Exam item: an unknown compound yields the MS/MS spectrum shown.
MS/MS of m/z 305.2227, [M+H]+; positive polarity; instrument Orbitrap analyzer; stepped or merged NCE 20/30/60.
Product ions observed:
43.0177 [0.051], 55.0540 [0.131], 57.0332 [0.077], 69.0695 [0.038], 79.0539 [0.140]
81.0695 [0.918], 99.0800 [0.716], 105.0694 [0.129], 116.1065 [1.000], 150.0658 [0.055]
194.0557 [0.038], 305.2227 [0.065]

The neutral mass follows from [M+H]+ as 305.2227 - 1.0073 = 304.2154 Da.
Got 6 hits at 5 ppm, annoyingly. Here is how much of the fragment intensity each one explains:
C11H28N8S -1.1 ppm, 37%
C18H28N2O2 +1.1 ppm, 97%
C15H29FN2O3 -2.6 ppm, 89%
C13H29ClN6 +3.9 ppm, 35%
C16H33O3P -4.3 ppm, 59%
C18H28N2O2 is favoured by the fragmentation data (+1.1 ppm; RDBE 6).
My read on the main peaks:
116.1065 C6H14NO+, loss of C12H15NO
99.0800 C6H11O+, loss of C12H18N2O
81.0695 C6H9+, loss of C12H20N2O2
79.0539 C6H7+, loss of C12H22N2O2
57.0332 C3H5O+, loss of C15H24N2O
55.0540 C4H7+, loss of C14H22N2O2
43.0177 C2H3O+, loss of C16H26N2O
Fragmentation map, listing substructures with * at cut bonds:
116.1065 *NC1CCCOCC1
99.0800 *C1CCCOCC1
79.0539 *c1ccccc1*
55.0540 *CC(*)(C)C
Compound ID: 3-[2-methyl-2-(2-methylphenyl)propyl]-1-(oxepan-4-yl)urea; molecular formula C18H28N2O2; SMILES Cc1ccccc1C(C)(C)CNC(=O)NC1CCCOCC1
